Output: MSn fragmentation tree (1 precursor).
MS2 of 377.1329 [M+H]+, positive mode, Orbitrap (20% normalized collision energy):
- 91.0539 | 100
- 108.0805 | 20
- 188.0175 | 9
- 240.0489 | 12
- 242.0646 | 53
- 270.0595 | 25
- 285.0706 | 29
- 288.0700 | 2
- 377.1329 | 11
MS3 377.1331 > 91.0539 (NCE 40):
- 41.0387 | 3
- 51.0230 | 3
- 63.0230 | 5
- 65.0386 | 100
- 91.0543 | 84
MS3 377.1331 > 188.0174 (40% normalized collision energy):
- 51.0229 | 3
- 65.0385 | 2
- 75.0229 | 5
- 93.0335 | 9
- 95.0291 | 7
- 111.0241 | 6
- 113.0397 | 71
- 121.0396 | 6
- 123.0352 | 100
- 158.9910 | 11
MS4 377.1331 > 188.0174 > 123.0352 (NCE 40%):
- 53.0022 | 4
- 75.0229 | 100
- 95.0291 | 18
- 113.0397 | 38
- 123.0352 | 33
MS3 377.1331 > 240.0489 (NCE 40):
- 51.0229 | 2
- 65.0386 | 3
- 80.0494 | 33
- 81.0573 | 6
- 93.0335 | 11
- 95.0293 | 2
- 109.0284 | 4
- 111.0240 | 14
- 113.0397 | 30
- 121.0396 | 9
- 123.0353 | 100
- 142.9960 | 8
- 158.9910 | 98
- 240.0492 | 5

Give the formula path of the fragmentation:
C19H22FN2O3S+ -(C12H15FN2O3S)-> C7H7+
C19H22FN2O3S+ -(C12H15NO)-> C7H7FNO2S+
C19H22FN2O3S+ -(C8H11NO)-> C11H11FNO2S+
Best-fit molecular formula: C19H21FN2O3S. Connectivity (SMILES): O=C(NCc1ccccc1)C1CCN(S(=O)(=O)c2ccccc2F)CC1.
